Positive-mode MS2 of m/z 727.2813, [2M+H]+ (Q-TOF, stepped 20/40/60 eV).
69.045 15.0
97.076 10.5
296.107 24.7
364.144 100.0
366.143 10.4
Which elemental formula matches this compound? C16H21N5O3S
Identified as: 4-{[3-(1H-imidazol-2-yl)-4-methylpiperazin-1-yl]sulfonyl}-N-methylbenzamide
Proposed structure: CNC(=O)c1ccc(S(=O)(=O)N2CCN(C)C(c3ncc[nH]3)C2)cc1
